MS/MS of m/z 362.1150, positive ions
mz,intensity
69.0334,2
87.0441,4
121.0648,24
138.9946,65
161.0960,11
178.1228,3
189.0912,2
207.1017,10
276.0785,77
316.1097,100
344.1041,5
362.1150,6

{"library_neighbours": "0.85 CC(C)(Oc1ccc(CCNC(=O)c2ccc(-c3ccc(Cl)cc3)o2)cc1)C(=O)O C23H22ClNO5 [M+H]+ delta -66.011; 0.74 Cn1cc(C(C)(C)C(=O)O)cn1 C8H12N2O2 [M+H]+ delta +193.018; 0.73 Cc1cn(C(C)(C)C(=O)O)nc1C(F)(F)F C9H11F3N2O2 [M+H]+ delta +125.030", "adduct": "[M+H]+", "formula": "C19H20ClNO4", "neutral_losses": "H2O (water) to 344.1041; CH2O2 (formic acid (or H2O + CO)) to 316.1097", "class": "Benzenoids > Benzene and substituted derivatives > Phenoxyacetic acid derivatives", "smiles": "c1cc(C(=O)NCCc2ccc(OC(C)(C)C(=O)O)cc2)ccc1Cl", "name": "bezafibrate", "instrument": "Orbitrap ID-X", "collision_energy": "NCE 20"}
